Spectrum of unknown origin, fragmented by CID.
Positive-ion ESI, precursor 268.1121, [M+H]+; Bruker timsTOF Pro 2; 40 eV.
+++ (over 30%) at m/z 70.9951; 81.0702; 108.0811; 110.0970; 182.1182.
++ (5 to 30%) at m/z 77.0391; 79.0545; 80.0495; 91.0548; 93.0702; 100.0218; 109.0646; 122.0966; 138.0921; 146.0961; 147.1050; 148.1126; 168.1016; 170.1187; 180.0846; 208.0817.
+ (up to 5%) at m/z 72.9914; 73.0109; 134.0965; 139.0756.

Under [M+H]+, neutral M equals 268.1121 - 1.0073 = 267.1048 Da.
Exam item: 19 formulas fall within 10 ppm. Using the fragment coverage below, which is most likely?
C9H18FN3O3S -1.7 ppm, 95%
C12H17N3O2S +2.5 ppm, 98%
C10H22NO3PS -3.7 ppm, 89%
Fragment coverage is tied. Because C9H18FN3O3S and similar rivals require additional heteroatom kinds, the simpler C12H17N3O2S is chosen (+2.5 ppm; RDBE 6).
Going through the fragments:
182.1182 C10H16NO2+, loss of C2H2N2S
146.0961 C10H12N+, loss of C2H6N2O2S
138.0921 C8H12NO+, loss of C4H6N2OS
110.0970 C7H12N+, loss of C5H6N2O2S
108.0811 C7H10N+, loss of C5H8N2O2S
81.0702 C6H9+, loss of C6H9N3O2S
79.0545 C6H7+, loss of C6H11N3O2S
Portions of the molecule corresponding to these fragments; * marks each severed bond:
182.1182 *CN1CC2CCCC2(C(=O)OC)C1
138.0921 *C(=O)C12CCCC1CN(*)C2
110.0970 *N1CC2CCCC2(*)C1
108.0811 *N1CC2CCCC2(*)C1
The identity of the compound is COC(=O)C12CCCC1CN(Cc1csnn1)C2, formula C12H17N3O2S.
